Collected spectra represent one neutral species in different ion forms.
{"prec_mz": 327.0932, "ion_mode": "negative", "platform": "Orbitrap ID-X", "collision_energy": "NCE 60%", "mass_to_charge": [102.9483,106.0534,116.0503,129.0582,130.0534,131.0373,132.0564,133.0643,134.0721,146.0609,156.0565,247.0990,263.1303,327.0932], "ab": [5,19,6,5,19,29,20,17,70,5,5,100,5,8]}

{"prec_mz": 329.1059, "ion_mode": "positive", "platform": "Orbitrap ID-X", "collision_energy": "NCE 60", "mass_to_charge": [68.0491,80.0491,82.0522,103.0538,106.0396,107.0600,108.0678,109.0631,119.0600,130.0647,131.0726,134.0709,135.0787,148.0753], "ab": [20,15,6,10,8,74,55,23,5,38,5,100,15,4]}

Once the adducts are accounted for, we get 328.1005 from 327.0932 as [M-H]-; 328.0986 from 329.1059 as [M+H]+.
What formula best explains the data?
C16H16N4O2S
Fragment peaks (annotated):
from the [M-H]- precursor, 134.0721 C7H8N3-; 133.0643 C7H7N3-; 132.0564 C7H6N3-; 116.0503 C8H6N-; 106.0534 C6H6N2-
Annotated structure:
O=S(=O)(Nc1cnc(C2CC2)nc1)c1cccc2ccn(C)c12
